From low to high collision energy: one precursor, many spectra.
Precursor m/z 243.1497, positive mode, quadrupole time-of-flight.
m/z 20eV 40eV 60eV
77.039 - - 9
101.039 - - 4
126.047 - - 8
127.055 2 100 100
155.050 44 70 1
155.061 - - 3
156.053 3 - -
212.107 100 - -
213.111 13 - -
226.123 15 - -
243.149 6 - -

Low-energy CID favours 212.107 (C14H14NO+), whereas high-energy CID favours 127.055 (C10H7+).
1. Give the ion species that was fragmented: [M+H]+
2. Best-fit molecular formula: C15H18N2O
3. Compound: N-(1-aminopropan-2-yl)-N-methylnaphthalene-2-carboxamide
4. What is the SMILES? CC(CN)N(C)C(=O)c1ccc2ccccc2c1
